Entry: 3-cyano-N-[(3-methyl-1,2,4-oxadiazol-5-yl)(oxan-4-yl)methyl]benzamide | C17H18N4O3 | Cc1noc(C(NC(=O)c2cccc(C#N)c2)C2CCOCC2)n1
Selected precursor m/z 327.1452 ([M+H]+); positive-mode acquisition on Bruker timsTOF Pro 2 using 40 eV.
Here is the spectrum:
{"x": [79.0542, 97.0648, 102.0340, 130.0292], "rel_int": [0.02, 0.10, 0.37, 1.00], "assignment": ["C6H7+", "C6H9O+", "C7H4N+", "C8H4NO+"]}
Ion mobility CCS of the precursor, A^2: 179.9
